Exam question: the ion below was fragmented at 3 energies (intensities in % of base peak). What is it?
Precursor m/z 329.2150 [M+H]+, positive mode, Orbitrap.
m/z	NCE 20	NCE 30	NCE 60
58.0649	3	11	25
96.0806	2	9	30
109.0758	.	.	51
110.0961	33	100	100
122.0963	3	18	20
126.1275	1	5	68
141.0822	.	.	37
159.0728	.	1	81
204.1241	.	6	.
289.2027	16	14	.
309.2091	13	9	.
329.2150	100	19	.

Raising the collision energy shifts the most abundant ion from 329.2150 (C16H27F2N4O+) to 110.0961 (C7H12N+).
So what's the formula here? C16H26F2N4O. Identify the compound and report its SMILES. Cc1nn(C(F)F)c(C)c1CC(=O)NCCC1CCN(C)CC1.
